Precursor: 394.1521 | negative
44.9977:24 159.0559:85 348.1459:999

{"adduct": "[M+HCOO]-", "formula": "C19H19N5O2", "fragments": "348.1459 C19H18N5O2-, 159.0559 C9H7N2O-", "neutral_losses": "CH2O2 (formic acid from the adduct) to 348.1459", "smiles": "O=c1[nH]nc(CC(=O)NC2CCN(c3ccccn3)C2)c2ccccc12", "instrument": "Orbitrap ID-X", "collision_energy": "15% (normalized)"}
